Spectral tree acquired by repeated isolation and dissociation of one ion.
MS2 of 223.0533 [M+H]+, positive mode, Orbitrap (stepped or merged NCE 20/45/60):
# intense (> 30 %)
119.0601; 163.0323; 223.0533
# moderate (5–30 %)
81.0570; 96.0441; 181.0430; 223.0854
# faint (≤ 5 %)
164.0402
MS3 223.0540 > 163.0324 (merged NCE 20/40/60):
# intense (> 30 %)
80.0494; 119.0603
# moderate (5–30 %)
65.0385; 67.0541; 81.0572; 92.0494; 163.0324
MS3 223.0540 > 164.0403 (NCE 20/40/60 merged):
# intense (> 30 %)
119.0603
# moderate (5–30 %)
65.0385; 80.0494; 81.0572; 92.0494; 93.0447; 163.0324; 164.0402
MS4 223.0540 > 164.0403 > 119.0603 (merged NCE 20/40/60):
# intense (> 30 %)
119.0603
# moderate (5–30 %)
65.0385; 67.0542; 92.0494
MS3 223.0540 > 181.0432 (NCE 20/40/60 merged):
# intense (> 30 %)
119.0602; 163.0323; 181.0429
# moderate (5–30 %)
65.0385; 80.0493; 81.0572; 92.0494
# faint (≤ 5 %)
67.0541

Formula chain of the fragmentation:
C10H11N2O2S+ -(C2H4O2)-> C8H7N2S+
C10H11N2O2S+ -(C2H3O2)-> C8H8N2S+ -(CHS)-> C7H7N2+
C10H11N2O2S+ -(C2H2O)-> C8H9N2OS+
1. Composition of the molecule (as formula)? C10H10N2O2S
2. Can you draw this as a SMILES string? Cc1cc(C)c2c(N)c(C(=O)O)sc2n1
